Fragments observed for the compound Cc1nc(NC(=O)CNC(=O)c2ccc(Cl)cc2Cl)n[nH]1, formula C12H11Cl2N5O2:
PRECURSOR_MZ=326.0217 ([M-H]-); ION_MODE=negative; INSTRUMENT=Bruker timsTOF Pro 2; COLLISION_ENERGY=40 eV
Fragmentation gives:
Product m/z       I (%)
-----------------------
    97.0520          98
   112.0214           5
   123.0313          69
   130.0294          12
   137.0468          68
   180.0525          30
   183.9726         100
   227.9605          12
Ion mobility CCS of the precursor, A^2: 175.1
